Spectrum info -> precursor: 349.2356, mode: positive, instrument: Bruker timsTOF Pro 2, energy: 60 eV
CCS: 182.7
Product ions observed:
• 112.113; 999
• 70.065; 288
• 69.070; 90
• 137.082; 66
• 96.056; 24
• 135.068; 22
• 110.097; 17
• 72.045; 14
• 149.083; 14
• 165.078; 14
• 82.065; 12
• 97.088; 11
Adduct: [M+H]+
Formula: C17H28N6O2
Smiles: C1CC(C)CCN1CC(=O)N1Cc2nnc(C)n2CC1C(=O)N(C)C
Name: N,N,3-trimethyl-7-[2-(4-methylpiperidin-1-yl)acetyl]-5H,6H,7H,8H-[1,2,4]triazolo[4,3-a]pyrazine-6-carboxamide
